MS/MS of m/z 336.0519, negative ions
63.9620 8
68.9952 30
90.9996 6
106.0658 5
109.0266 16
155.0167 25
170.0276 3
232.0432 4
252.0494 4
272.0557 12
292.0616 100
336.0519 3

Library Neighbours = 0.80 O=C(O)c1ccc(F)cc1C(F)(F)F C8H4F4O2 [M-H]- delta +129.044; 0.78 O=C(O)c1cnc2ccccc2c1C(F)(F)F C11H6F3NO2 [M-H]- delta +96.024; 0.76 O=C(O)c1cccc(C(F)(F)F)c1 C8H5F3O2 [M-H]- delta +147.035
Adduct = [M-H]-
Formula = C13H14F3NO4S
Precursor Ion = C13H13F3NO4S-
Smiles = Cc1cccc(S(=O)(=O)N2CCC(C(=O)O)(C(F)(F)F)C2)c1
Instrument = Orbitrap ID-X
Collision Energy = stepped or merged NCE 15/20/60
